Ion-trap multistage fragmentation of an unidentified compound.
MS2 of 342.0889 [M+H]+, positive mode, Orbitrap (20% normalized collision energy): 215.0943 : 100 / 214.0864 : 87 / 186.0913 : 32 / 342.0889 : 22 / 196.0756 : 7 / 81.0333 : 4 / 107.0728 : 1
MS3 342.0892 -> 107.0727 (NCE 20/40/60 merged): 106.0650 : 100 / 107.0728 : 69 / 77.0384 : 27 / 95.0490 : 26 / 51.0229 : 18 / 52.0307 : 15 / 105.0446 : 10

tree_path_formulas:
C19H17ClNO3+ -(C12H8ClO3)-> C7H9N+
Formula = C19H16ClNO3
Smiles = CN(C(=O)c1ccc(COc2ccccc2Cl)o1)c1ccccc1
